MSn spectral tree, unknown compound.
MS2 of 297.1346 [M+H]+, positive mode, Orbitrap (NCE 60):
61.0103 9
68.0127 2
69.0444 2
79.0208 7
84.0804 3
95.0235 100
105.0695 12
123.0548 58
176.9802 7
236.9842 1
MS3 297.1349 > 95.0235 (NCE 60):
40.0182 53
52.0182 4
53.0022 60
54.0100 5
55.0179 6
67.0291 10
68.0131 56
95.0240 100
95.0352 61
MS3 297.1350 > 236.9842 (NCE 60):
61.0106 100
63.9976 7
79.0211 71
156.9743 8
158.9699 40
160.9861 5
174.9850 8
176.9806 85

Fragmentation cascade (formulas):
C16H17N4O2+ -(C12H14N2O)-> C4H3N2O+
Question: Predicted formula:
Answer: C16H16N4O2
Question: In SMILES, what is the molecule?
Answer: CCn1cc(C(=O)Nc2cc(-c3ncco3)ccc2C)cn1
Question: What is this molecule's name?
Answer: 1-ethyl-N-[2-methyl-5-(1,3-oxazol-2-yl)phenyl]-1H-pyrazole-4-carboxamide
